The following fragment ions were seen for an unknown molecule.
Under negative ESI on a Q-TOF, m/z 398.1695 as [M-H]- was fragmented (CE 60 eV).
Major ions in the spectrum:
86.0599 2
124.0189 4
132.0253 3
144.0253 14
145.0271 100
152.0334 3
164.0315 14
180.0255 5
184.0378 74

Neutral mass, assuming [M-H]-: 398.1695 + 1.0073 = 399.1768 Da.
Mass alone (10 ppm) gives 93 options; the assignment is C19H24F3N3O3, error -0.5 ppm, RDBE 8.
Assign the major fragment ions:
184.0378 C9H5F3N-, loss of C10H18N2O3
164.0315 C9H4F2N-, loss of C10H19FN2O3
145.0271 C7H4F3-, loss of C12H19N3O3
124.0189 C9H2N-, loss of C10H21F3N2O3
Note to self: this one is O=C(NCC(=O)N1CCC(CN2CCOCC2)C1)c1ccc(C(F)(F)F)cc1, C19H24F3N3O3.
